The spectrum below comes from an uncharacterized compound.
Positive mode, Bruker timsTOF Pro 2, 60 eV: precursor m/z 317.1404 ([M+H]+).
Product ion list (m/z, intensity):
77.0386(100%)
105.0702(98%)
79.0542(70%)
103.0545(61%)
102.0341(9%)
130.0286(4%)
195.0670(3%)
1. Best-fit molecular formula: C19H16N4O
2. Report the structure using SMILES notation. N(C(=O)c1cccc(C#N)c1)c1ccnn1CCc1ccccc1
